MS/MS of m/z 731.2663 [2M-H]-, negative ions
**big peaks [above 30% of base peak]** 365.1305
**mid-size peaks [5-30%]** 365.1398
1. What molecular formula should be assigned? C21H19FN2O3
2. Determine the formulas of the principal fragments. 365.1305 C21H18FN2O3-
3. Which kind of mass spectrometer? Bruker timsTOF Pro 2
4. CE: 40 eV
5. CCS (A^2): 282.8
